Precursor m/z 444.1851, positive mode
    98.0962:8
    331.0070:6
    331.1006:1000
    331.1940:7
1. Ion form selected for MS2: [M+H]+
2. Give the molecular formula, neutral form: C24H27ClFN3O2
3. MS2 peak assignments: 331.1006 C18H17ClFN2O+
4. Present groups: amide, tertiary amine, benzene ring, piperidine, aryl fluoride, aryl chloride
5. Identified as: N-[(2-CHLORO-4-FLUOROPHENYL)METHYL]-2-[1-(PIPERIDINE-1-CARBONYL)-1,2,3,4-TETRAHYDROISOQUINOLIN-2-YL]ACETAMIDE
6. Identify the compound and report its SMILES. O=C(CN1CCc2ccccc2C1C(=O)N1CCCCC1)NCc1ccc(F)cc1Cl
7. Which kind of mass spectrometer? Orbitrap ID-X
8. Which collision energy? NCE 30
